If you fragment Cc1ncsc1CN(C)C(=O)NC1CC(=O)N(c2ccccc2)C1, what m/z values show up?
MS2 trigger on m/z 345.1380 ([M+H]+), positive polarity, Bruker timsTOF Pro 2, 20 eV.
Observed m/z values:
n             m/z           Intensität
=========================================
1             160.076       100
2             345.139       31
3             186.070       30
4             246.124       10
5             112.022       9
6             100.022       6
7             203.082       6
8             234.124       4
9             177.103       3
10            288.117       2
